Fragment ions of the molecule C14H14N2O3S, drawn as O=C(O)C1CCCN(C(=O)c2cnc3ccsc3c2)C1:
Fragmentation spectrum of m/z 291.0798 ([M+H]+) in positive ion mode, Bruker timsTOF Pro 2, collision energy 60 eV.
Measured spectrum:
136.0220 100 C7H6NS+
134.0063 82 C7H4NS+
164.0174 33 C8H6NOS+
109.0111 25
92.0498 17 C6H6N+
162.0016 6 C8H4NOS+
78.0340 6 C5H4N+
90.0341 5 C6H4N+
106.9956 3
104.0497 2
